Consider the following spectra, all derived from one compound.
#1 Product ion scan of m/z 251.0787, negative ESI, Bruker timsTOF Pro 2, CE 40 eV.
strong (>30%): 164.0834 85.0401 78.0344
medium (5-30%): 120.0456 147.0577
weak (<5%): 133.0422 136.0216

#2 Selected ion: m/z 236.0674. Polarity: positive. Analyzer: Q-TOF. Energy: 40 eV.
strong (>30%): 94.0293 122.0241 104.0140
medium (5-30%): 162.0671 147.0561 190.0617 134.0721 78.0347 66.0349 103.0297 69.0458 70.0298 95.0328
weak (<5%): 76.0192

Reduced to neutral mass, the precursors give 252.0860 from 251.0787 as [M-H]-, 252.0867 from 236.0674 as [M+H-NH3]+.
Q: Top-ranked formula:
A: C10H12N4O4
Q: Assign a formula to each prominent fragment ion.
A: from the [M-H]- precursor, 164.0834 C8H10N3O-; 147.0577 C8H7N2O-; 120.0456 C7H6NO-; 85.0401 C3H5N2O-; 78.0344 C5H4N-
Q: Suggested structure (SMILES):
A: NC(=O)NCCNC(=O)c1cccc(C(=O)O)n1
Q: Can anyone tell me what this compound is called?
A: 6-{[2-(carbamoylamino)ethyl]carbamoyl}pyridine-2-carboxylic acid
